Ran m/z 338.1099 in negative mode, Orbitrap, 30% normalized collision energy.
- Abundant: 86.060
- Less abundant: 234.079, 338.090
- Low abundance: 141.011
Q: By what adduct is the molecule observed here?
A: [M-H]-
Q: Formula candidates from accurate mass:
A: C16H22ClN3OS (-0.1 ppm), C15H24Cl2FNO2 (+1.1 ppm), C11H19F2N5O3S (-1.4 ppm), C14H18FN5O2S (+1.9 ppm), C9H19ClFN9S (+4.4 ppm); 31 CHNOPSFCl formulas within 5 ppm
Q: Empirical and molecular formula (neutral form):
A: C16H22ClN3OS
Q: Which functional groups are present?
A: amide; aniline nitrogen; benzene ring; piperidine; aryl chloride
Q: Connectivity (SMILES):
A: CC(C)C(=O)NC(=S)Nc1cccc(Cl)c1N1CCCCC1
